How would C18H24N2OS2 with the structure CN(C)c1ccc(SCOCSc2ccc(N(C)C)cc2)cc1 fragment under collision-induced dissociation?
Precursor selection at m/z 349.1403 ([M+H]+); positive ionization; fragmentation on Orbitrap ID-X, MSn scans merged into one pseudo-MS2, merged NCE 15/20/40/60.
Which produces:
m/z | rel_int | ion
:-: | :-: | :-:
166.0686 | 100 | C9H12NS+
152.0528 | 78 | C8H10NS+
120.0807 | 71 | C8H10N+
121.0885 | 52 | C8H11N+
122.0964 | 25 | C8H12N+
136.0215 | 16 | C7H6NS+
77.0385 | 15 | C6H5+
106.0651 | 14 | C7H8N+
108.0807 | 12 | C7H10N+
107.0729 | 11 | C7H9N+
151.0451 | 9 | C8H9NS+
95.0491 | 8 | 
